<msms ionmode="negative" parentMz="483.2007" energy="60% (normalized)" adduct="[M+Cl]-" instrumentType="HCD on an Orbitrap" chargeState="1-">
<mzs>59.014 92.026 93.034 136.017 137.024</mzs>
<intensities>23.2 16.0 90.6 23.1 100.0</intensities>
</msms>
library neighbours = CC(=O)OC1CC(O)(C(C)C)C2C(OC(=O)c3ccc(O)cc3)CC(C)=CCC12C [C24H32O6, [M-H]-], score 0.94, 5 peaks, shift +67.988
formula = C21H36O10
fragments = 137.024 C7H5O3-; 136.017 C7H4O3-; 93.034 C6H5O-; 92.026 C6H4O-; 59.014 C2H3O2-
diagnostic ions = 59.014 = acetate or sugar cross-ring ion
np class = Terpenoids > Monoterpenoids > Acyclic monoterpenoids
smiles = CC(C)=CCCC(C)=CCOC1OC(COC2OCC(O)(CO)C2O)C(O)C(O)C1O
main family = Hypoxidaceae
